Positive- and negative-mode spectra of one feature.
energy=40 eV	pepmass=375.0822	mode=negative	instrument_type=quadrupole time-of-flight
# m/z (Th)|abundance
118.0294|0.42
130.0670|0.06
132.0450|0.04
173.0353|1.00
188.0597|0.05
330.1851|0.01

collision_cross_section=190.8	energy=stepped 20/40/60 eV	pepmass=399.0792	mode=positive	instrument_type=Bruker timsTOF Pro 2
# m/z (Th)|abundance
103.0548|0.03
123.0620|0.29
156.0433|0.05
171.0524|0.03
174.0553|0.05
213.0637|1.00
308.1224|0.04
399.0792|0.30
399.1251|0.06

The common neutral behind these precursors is 376.0895 from 375.0822 as [M-H]-; 376.0900 from 399.0792 as [M+Na]+.
Which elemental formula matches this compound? C18H17FN2O4S. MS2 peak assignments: from the [M-H]- precursor, 188.0597 C10H8N2O2-, 173.0353 C9H5N2O2-. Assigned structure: COc1ccc(-c2noc(CS(=O)(=O)C(C)c3ccccc3F)n2)cc1. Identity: 5-{[1-(2-fluorophenyl)ethanesulfonyl]methyl}-3-(4-methoxyphenyl)-1,2,4-oxadiazole.
